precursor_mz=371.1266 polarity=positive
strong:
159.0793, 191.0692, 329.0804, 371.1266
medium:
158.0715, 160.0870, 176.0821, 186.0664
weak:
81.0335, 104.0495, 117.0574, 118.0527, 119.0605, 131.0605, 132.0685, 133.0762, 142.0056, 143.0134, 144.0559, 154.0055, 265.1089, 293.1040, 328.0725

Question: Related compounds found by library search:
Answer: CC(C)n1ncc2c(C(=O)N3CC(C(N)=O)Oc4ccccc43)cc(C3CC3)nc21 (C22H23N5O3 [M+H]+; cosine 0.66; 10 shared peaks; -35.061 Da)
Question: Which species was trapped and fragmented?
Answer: [M+H]+
Question: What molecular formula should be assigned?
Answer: C19H19ClN4O2
Question: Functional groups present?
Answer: amide, benzene ring, pyridine, pyrazole, aryl chloride
Question: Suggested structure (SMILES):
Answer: CCCOc1ccc(NC(=O)c2cncc(-c3cnn(C)c3)c2)cc1Cl
Question: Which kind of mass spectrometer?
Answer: Orbitrap ID-X
Question: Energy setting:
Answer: merged NCE 20/45/60
